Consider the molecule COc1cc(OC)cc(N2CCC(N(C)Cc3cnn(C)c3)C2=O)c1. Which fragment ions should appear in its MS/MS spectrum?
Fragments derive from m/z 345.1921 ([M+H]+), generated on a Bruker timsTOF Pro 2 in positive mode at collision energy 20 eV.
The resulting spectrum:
>30% | 95.0608 [C5H7N2+] 263.1397 [C14H19N2O3+]
5-30% | 178.0869 [C10H12NO2+] 249.1237 [C13H17N2O3+] 345.1924 [C18H25N4O3+]
<5% | 235.1447 [C13H19N2O2+] 260.1396
CCS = 180.0
